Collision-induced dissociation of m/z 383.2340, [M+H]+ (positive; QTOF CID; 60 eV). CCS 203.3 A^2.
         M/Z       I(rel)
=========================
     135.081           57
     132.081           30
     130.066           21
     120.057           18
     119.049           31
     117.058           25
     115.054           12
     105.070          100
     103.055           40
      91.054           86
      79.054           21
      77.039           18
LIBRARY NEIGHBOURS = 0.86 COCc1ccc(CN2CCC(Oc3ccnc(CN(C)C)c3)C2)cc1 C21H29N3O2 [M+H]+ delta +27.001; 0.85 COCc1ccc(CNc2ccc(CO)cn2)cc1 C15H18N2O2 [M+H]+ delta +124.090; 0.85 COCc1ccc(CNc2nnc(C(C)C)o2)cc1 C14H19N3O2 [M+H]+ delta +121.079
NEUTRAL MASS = 382.2256
FORMULA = C23H30N2O3
FRAGMENTS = 135.081 C9H11O+; 119.049 C8H7O+; 105.070 C8H9+; 103.055 C8H7+; 91.054 C7H7+
DIAGNOSTIC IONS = 91.054 = benzyl/tropylium; 77.039 = phenyl
SMILES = COCc1ccc(CNC(=O)CN2CC(c3ccccc3)OCC2(C)C)cc1
